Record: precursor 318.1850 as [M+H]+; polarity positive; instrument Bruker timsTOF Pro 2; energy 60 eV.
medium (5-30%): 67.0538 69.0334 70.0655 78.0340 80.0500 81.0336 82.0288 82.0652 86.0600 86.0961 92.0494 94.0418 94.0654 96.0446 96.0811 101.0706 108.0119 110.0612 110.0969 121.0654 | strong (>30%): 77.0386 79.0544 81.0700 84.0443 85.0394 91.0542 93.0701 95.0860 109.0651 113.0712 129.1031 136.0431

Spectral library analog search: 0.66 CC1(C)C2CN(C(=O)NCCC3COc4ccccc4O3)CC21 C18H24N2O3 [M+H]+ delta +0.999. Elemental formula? C14H27N3O3S. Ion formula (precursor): C14H28N3O3S+. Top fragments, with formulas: 136.0431 C4H10NO2S+; 113.0712 C5H9N2O+; 95.0860 C7H11+; 81.0700 C6H9+; 77.0386 C6H5+. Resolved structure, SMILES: CCN(CCCNC(=O)N1CC2C(C1)C2(C)C)S(C)(=O)=O. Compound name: N-[3-(N-ethylmethanesulfonamido)propyl]-6,6-dimethyl-3-azabicyclo[3.1.0]hexane-3-carboxamide.
